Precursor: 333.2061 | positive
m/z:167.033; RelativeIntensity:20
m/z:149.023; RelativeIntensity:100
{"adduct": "[M+H]+", "candidate_formulas": "C20H28O4 (+0.2 ppm), C14H29N4O3P (+3.3 ppm), C13H25F5N4 (-3.4 ppm), C21H29FS (+4.3 ppm), C13H25FN6O3 (+4.8 ppm); 13 CHNOPSFCl formulas within 5 ppm", "formula": "C20H28O4", "groups": "carboxylic acid; ester; benzene ring", "smiles": "CCCCC1CCC(C(C)OC(=O)c2ccccc2C(=O)O)CC1", "instrument": "Orbitrap ID-X", "collision_energy": "NCE 20%"}
